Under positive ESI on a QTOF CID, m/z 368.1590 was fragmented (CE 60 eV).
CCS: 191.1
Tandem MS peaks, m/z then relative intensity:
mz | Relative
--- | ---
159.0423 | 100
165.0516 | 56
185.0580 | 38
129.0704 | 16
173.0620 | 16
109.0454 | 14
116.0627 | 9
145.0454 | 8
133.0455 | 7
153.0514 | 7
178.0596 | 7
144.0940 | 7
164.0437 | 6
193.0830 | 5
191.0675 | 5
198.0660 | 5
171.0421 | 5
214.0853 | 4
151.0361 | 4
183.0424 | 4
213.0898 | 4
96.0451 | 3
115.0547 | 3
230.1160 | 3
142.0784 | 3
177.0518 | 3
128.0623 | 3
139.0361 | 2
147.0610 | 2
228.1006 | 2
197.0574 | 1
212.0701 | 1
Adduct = [M+H]+
Formula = C18H20F3N3O2
Smiles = Cc1cc(CNC(=O)N2CCC(c3ccc(C(F)(F)F)cc3)CC2)no1
